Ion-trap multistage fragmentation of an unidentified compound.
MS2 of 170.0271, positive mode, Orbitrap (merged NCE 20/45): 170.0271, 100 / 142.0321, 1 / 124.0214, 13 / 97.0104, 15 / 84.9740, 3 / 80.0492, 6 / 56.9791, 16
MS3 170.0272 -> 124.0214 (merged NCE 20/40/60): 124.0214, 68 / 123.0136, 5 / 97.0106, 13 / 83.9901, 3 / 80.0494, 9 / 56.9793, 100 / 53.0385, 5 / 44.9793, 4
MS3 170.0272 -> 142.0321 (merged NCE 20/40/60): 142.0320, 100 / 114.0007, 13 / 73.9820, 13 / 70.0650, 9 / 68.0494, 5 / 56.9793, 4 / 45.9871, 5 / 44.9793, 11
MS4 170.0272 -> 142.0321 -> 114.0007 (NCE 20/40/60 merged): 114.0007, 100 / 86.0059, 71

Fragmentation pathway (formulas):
C7H8NO2S+ -(CH2O2)-> C6H6NS+
C7H8NO2S+ -(CO)-> C6H8NOS+ -(C2H4)-> C4H4NOS+
Precursor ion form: [M+H]+
Molecular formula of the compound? C7H7NO2S
Structure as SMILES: O=C(O)c1csc(C2CC2)n1
Compound: 2-Cyclopropylthiazole-4-carboxylic acid
